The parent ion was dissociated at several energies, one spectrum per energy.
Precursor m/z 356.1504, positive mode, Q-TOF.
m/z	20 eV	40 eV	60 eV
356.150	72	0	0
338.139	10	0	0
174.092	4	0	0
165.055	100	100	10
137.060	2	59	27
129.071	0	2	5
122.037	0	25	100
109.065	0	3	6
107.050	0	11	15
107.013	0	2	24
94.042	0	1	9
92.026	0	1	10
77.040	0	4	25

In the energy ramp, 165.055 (C9H9O3+) starts as the base peak and 122.037 (C7H6O2+) ends as it.
Q: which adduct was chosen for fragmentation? [M+H]+. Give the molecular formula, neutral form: C20H21NO5. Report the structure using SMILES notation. c1(OC)cc(OC)cc(C(=O)N2CC(C(=O)O)C(c3ccccc3)C2)c1.
